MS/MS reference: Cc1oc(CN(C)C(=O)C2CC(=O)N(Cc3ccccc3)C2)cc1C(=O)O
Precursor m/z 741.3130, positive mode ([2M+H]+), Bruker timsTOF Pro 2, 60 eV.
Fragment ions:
Peak m/z	Abund	ion
353.150	100	C20H21N2O4+
325.153	6	C19H21N2O3+
233.130	14	C13H17N2O2+
231.114	6	C13H15N2O2+
211.075	9
152.071	5	C8H10NO2+
139.039	65	C7H7O3+
126.055	5	C6H8NO2+
121.028	4	C7H5O2+
120.081	12	C8H10N+
91.055	38	C7H7+
